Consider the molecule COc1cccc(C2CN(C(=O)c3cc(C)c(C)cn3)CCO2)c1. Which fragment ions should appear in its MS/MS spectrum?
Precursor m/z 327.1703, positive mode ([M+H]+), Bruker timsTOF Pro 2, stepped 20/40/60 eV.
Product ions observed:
```text
[77.0398,16.9] "C6H5+"
[79.0554,15.8] "C6H7+"
[106.0661,86.1] "C7H8N+"
[133.0776,6.9] "C8H9N2+"
[134.0620,13.7] "C8H8NO+"
[152.0716,11.8]
[176.1078,20.3] "C11H14NO+"
[177.1033,45.5] "C10H13N2O+"
[256.1338,7.3]
[309.1607,14.7] "C19H21N2O2+"
[327.1709,100.0] "C19H23N2O3+"
```
